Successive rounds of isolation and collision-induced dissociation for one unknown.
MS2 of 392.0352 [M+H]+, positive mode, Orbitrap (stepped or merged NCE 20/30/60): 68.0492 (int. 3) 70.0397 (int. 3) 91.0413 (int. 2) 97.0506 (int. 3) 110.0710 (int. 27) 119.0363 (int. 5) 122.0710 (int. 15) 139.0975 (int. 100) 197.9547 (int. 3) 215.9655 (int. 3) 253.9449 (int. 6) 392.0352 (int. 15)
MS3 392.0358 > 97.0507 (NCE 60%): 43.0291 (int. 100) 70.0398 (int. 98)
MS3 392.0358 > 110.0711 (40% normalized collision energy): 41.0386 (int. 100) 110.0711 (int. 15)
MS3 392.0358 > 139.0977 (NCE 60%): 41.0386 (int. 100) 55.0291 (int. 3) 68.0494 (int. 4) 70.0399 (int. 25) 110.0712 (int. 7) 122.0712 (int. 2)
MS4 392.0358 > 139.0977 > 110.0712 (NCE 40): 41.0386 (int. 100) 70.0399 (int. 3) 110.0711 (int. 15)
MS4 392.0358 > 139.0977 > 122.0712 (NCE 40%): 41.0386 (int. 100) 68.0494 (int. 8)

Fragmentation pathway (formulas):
C15H15BrN5O3+ -(C12H10BrNO3)-> C3H5N4+
C15H15BrN5O3+ -(C10H7BrN2O3)-> C5H8N3+
C15H15BrN5O3+ -(C9H4BrNO3)-> C6H11N4+ -(CH3N)-> C5H8N3+
C15H15BrN5O3+ -(C9H4BrNO3)-> C6H11N4+ -(H3N)-> C6H8N3+
1. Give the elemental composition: C15H14BrN5O3
2. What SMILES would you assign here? C1CC1n1cnnc1CNC(=O)c1cc(Br)cc2c1NC(=O)CO2
